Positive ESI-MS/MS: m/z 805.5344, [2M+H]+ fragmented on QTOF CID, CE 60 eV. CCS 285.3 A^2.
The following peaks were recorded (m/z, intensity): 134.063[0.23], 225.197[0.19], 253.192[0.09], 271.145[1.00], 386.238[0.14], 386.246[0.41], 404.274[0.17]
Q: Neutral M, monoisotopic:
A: 402.2631
Q: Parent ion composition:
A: C44H69N8O6+
Q: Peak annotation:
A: 271.145 C16H19N2O2+; 253.192 C14H25N2O2+; 225.197 C13H25N2O+
Q: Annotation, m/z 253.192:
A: C14H25N2O2+
Q: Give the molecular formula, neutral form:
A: C22H34N4O3
Q: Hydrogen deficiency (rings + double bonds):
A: 8
Q: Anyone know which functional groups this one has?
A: amide; tertiary amine; aniline nitrogen; benzene ring; piperidine; morpholine
Q: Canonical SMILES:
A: CC1CN(CCC2CCN(C(=O)CNc3ccccc3C(N)=O)CC2)CC(C)O1
